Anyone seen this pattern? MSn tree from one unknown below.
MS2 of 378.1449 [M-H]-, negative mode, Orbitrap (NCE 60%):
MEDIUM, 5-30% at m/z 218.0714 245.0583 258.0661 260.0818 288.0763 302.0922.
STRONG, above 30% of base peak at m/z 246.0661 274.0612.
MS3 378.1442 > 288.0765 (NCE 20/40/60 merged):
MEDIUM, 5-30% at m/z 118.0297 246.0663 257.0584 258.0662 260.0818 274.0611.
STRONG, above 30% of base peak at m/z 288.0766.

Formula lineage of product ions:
C21H20N3O4- -(C4H10O2)-> C17H10N3O2-
formula	C21H21N3O4
smiles	c1c(OCCO)c(OCCOC)cc2ncnc(Nc3cccc(C#C)c3)c12
